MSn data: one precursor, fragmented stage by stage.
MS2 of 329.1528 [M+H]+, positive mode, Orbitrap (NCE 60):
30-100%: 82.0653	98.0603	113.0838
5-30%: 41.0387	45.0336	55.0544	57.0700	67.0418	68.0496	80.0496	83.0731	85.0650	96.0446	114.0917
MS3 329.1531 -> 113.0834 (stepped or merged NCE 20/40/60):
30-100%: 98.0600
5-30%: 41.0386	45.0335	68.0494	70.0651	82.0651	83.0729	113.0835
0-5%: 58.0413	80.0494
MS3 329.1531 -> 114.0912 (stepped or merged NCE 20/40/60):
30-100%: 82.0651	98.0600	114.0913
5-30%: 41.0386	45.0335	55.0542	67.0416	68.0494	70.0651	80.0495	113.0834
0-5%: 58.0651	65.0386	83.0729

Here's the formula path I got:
C15H25N2O4S+ -(C9H14NO3S)-> C6H11NO+
C15H25N2O4S+ -(C9H13NO3S)-> C6H12NO+
formula: C15H24N2O4S
smiles: COC1CC(COc2cccnc2)N(S(=O)(=O)CC(C)C)C1
